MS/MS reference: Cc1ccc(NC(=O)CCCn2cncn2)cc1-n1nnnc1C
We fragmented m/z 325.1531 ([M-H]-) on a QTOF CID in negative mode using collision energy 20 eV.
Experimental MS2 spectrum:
68.0265 [51] C2H2N3-
160.0887 [20]
172.0522 [15]
228.1148 [16] C13H14N3O-
256.1207 [19] C13H14N5O-
282.1226 [3]
325.1532 [100] C15H17N8O-
Collision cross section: 180.9
